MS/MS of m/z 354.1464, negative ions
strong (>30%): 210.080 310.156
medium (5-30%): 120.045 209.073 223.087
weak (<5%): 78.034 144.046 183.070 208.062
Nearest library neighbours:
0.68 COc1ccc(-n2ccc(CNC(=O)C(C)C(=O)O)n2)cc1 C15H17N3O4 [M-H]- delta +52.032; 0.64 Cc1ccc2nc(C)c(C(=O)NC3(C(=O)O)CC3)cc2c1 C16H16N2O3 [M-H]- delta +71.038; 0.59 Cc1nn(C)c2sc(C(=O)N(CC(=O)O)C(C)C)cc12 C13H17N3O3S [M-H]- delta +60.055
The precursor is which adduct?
[M-H]-
Candidate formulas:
C19H21N3O4 (+1.3 ppm), C16H28ClF2NOS (-3.2 ppm), C17H26FN3S2 (-4.3 ppm); 60 CHNOPSFCl formulas within 10 ppm
Deduce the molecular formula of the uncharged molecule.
C19H21N3O4
The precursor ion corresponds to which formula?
C19H20N3O4-
Note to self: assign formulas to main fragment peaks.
310.156 C18H20N3O2-, 223.087 C14H11N2O-, 210.080 C13H10N2O-, 209.073 C13H9N2O-, 78.034 C5H4N-
Identify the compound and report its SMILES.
O=C(NC(CN1CCOCC1)c1ccccc1)c1ccc(C(=O)O)nc1
Instrument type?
Bruker timsTOF Pro 2
Energy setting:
40 eV
CCS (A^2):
189.2
